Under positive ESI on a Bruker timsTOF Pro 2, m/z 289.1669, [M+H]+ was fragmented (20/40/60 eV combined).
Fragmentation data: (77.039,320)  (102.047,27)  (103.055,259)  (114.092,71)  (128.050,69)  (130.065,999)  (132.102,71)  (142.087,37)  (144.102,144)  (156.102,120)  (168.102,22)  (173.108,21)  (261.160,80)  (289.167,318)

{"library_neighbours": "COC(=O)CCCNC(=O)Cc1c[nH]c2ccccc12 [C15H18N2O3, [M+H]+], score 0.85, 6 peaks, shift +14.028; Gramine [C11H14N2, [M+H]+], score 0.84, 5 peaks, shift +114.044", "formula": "C15H20N4O2", "diagnostic_ions": "77.039 = phenyl", "smiles": "CC1(CO)COCCN1Cc1cn(-c2ccccc2)nn1", "name": "{3-methyl-4-[(1-phenyl-1H-1,2,3-triazol-4-yl)methyl]morpholin-3-yl}methanol"}
